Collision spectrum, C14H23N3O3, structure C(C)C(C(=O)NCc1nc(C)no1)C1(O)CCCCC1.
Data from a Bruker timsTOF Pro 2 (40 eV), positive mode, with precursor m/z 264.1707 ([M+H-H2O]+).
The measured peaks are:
67.055   7% C5H7+ / 77.039   3% / 79.055   25% C6H7+ / 81.071   100% C6H9+ / 95.086   3% C7H11+ / 123.118   17% C9H15+
CCS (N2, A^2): 166.2
